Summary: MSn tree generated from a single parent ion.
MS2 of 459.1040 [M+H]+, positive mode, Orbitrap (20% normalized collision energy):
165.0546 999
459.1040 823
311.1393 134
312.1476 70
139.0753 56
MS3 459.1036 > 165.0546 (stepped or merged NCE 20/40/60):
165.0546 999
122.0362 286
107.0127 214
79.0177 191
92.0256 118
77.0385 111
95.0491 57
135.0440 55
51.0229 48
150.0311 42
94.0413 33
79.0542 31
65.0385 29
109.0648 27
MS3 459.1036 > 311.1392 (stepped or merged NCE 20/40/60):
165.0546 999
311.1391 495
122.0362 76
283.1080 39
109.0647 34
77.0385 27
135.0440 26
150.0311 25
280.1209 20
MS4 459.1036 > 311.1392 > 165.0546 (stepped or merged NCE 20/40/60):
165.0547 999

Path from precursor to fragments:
C22H23N2O5S2+ -(C13H14N2O2S2)-> C9H9O3+
C22H23N2O5S2+ -(C4H4O2S2)-> C18H19N2O3+ -(C9H10N2)-> C9H9O3+
Question: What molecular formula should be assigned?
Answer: C22H22N2O5S2
Question: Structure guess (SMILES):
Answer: COc1ccc(C(=O)Nc2ccc3c(c2)N(S(=O)(=O)c2cccs2)CCC3)c(OC)c1
